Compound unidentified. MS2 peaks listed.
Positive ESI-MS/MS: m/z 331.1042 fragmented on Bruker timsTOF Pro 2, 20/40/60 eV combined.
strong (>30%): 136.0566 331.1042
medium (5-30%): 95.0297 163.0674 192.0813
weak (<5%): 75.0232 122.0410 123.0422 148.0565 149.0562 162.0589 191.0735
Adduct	[M+H]+
Neutral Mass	330.0962
Precursor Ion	C13H17F2N4O2S+
Fragments	95.0297 C6H4F+; 75.0232 C6H3+
Formula	C13H16F2N4O2S
Rdbe	7
Groups	aniline nitrogen; sulfonamide; benzene ring; aryl fluoride
Smiles	Cc1c(NS(=O)(=O)CCCCF)nnn1-c1ccc(F)cc1
